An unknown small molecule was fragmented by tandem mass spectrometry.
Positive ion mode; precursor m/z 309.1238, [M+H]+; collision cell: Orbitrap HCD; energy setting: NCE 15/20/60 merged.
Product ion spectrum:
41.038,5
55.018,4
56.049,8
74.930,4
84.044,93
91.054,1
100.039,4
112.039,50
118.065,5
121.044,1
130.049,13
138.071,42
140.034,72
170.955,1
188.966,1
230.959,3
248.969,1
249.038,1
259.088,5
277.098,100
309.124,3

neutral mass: 308.1172
precursor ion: C15H18FN2O4+
fragments: 277.098 C14H14FN2O3+, 259.088 C14H12FN2O2+, 140.034 C6H6NO3+, 138.071 C8H9FN+, 118.065 C8H8N+, 112.039 C5H6NO2+, 84.044 C4H6NO+, 56.049 C3H6N+
neutral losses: CH4O (methanol) to 277.098
formula: C15H17FN2O4
rdbe: 8
groups: amide, imide, methoxy, benzene ring, aryl fluoride
smiles: COC(CNC(=O)CN1C(=O)CCC1=O)c1cccc(F)c1
